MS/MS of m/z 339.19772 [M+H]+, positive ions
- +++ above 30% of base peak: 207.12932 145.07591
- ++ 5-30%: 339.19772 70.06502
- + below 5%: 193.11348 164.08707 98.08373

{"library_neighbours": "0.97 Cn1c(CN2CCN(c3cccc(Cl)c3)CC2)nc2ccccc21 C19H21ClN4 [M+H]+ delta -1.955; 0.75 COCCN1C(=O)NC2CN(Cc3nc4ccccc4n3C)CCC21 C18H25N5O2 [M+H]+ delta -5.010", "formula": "C20H23FN4", "fragments": "207.12932 C12H16FN2+; 164.08707 C10H11FN+; 145.07591 C9H9N2+; 70.06502 C4H8N+", "smiles": "Cn1c(CN2CCN(Cc3cccc(F)c3)CC2)nc2ccccc21", "instrument": "Orbitrap ID-X", "collision_energy": "NCE 30%"}
